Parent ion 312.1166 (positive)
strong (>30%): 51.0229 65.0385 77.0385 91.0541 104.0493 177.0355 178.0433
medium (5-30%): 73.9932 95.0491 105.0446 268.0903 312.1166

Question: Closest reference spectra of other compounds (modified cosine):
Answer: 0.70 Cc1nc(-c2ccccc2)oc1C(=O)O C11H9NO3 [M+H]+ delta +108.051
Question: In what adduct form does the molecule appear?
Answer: [M+H]+
Question: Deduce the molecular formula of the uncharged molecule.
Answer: C17H17N3OS
Question: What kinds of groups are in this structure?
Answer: alcohol; thioether; benzene ring
Question: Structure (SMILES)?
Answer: OCCn1c(SCc2ccccc2)nnc1-c1ccccc1
Question: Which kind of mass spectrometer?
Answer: Orbitrap ID-X, MSn scans merged into one pseudo-MS2
Question: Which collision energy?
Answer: merged NCE 20/40/45/60
